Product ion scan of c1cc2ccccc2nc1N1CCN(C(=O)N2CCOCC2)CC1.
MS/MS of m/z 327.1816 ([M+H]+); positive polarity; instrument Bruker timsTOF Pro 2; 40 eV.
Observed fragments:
- high (above 30% of base peak): 114.056,171.092,240.114
- mid (5-30%): 70.030,128.050,144.081,157.094,169.077,197.108,198.104
- low (below 5%): 156.081,182.085,183.091,184.096,197.071
CCS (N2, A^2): 174.1
